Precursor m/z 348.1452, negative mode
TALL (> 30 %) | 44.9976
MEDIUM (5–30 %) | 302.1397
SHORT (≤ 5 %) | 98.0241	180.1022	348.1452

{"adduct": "[M+HCOO]-", "neutral_mass": "303.1471", "formula": "C17H21NO4", "fragments": "302.1397 C17H20NO4-, 44.9976 CHO2-", "smiles": "CC(O)(CNC(=O)C1CC=CCC1)c1ccc2c(c1)OCO2", "instrument": "Orbitrap ID-X", "collision_energy": "merged NCE 15/20/60"}
